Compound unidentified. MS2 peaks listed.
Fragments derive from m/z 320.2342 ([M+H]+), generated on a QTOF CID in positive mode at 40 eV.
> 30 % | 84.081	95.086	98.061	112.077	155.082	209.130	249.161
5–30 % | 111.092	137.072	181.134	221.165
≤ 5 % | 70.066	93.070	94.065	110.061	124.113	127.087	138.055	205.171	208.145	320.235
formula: C18H29N3O2
groups: amide, urea, piperidine, pyrrolidine
smiles: C1CC2CC1C(NC(=O)C1CCCN(C(=O)N3CCCC3)C1)C2
